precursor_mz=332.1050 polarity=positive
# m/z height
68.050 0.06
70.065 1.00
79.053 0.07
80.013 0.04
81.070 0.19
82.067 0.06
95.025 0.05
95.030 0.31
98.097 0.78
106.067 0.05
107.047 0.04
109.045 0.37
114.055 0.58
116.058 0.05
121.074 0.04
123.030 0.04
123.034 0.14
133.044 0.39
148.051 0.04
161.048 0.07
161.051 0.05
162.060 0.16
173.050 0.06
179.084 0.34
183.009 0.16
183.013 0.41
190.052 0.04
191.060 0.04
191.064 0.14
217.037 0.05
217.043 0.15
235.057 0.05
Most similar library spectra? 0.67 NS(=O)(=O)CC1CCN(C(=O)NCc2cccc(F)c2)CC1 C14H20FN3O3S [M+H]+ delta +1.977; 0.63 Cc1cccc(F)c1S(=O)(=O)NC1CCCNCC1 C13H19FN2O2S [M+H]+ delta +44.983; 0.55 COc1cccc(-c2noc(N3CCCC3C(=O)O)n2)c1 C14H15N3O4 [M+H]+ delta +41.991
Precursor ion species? [M+H]+
Assigned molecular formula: C16H14FN3O4
Calculated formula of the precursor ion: C16H15FN3O4+
Telltale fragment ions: 109.045 = fluorobenzyl; 70.065 = pyrrolinium (proline/pyrrolidine immonium)
Write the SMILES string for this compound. c1(F)ccc(-n2nc(C(=O)N3CCCC3C(=O)O)ccc2=O)cc1
MS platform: Bruker timsTOF Pro 2
Energy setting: 40 eV
CCS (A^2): 173.3
